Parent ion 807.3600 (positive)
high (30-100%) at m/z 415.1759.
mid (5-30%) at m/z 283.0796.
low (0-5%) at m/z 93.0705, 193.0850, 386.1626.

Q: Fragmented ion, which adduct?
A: [2M+Na]+
Q: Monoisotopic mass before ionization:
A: 392.1848
Q: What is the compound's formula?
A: C22H24N4O3
Q: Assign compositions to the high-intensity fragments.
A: 283.0796 C12H12N4NaO3+
Q: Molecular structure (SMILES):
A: Cc1cccc(C(C)(C)NC(=O)c2nnn(-c3ccc4c(c3)OCCO4)c2C)c1
Q: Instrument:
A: Bruker timsTOF Pro 2
Q: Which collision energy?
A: 60 eV
Q: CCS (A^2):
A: 285.8
